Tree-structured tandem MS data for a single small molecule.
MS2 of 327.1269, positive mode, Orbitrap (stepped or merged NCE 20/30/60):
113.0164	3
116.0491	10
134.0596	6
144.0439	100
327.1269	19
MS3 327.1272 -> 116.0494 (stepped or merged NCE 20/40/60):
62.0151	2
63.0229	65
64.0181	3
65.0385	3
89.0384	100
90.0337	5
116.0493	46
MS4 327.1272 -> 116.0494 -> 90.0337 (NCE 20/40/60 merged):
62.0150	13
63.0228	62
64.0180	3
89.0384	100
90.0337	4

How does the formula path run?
C17H19N4OS+ -(C9H13N3OS)-> C8H6N+ -(C2H2)-> C6H4N+
Which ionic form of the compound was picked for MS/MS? [M+H]+
Formula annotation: C17H18N4OS
Proposed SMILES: O=C(NC1CCN(c2nccs2)CC1)c1ccc2cc[nH]c2c1
